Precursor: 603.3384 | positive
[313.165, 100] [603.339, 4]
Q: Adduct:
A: [2M+Na]+
Q: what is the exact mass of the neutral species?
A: 290.1743
Q: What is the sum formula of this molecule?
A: C15H22N4O2
Q: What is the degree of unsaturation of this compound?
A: 7
Q: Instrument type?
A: Bruker timsTOF Pro 2
Q: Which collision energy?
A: 20 eV
Q: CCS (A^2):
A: 233.1
